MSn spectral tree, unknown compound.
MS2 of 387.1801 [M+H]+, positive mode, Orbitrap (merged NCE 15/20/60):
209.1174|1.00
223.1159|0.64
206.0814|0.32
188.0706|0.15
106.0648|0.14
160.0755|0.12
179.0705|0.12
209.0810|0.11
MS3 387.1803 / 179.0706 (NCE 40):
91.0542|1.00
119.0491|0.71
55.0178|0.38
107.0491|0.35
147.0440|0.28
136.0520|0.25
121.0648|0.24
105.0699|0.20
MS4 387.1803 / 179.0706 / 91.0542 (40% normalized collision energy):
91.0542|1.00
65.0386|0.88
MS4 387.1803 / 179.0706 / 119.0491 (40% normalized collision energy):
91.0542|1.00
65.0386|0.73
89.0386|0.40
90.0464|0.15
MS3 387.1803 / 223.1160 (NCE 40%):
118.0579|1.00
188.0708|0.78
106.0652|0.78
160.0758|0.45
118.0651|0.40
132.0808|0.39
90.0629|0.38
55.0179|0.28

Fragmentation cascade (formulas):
C22H27O6+, minus C12H16O3 gives C10H11O3+, minus C3H4O3 gives C7H7+
C22H27O6+, minus C12H16O3 gives C10H11O3+, minus C2H4O2 gives C8H7O+
Q: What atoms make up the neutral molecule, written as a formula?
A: C22H26O6
Q: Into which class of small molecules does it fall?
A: Cinnamaldehydes
Q: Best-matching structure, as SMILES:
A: COc1cc(C=CC=O)ccc1OC(C)Cc1cc(OC)c(OC)c(OC)c1
